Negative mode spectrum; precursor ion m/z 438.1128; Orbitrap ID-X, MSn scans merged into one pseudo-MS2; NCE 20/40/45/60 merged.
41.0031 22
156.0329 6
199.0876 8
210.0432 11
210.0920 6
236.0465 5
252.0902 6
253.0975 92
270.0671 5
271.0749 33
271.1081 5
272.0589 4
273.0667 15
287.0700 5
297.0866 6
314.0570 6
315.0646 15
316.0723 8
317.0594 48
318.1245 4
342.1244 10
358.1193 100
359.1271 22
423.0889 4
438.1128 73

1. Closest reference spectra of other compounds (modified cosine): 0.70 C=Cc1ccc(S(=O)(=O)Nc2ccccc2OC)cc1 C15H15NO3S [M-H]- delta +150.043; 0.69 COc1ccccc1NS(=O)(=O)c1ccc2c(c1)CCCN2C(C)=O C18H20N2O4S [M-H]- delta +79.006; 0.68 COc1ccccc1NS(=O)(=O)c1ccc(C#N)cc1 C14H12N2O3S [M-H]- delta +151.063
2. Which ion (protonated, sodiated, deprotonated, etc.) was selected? [M-H]-
3. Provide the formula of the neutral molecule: C22H21N3O5S
4. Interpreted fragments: 423.0889 C21H17N3O5S-, 317.0594 C15H13N2O4S-, 253.0975 C15H13N2O2-, 199.0876 C12H11N2O-, 41.0031 C2HO-
5. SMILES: C1(=O)c2cc(S(=O)(=O)Nc3ccccc3OC)ccc2Oc2cccnc2N1CCC
